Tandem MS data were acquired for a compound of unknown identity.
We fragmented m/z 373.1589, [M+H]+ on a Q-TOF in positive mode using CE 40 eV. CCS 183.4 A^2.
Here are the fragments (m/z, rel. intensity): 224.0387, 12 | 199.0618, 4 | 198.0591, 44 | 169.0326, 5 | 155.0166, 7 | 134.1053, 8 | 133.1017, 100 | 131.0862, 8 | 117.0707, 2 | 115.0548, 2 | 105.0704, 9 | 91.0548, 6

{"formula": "C20H24N2O3S", "smiles": "Cc1cccc(C(C)NC(=O)N2CCS(=O)(=O)c3ccccc3C2)c1C"}
